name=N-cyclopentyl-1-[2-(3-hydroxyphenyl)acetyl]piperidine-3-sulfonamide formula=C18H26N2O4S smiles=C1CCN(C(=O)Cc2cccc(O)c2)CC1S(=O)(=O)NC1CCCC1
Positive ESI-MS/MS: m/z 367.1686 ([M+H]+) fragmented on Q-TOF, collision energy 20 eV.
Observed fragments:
+++ [> 30 %]: 218.118 [C13H16NO2+], 299.107 [C13H19N2O4S+], 367.169 [C18H27N2O4S+]
++ [5–30 %]: 84.081 [C5H10N+], 165.070, 233.133, 282.080 [C13H16NO4S+]
